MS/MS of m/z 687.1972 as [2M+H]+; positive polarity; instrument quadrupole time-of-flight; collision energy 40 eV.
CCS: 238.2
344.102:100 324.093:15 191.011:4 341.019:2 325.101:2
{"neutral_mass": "343.0944", "formula": "C15H13F4N3O2", "fragments": "344.102 C15H14F4N3O2+, 191.011 C8H3F4O+", "groups": "amide; benzene ring; pyrrolidine; trifluoromethyl; aryl fluoride", "smiles": "Cc1noc(C2CCN(C(=O)c3c(F)cccc3C(F)(F)F)C2)n1"}
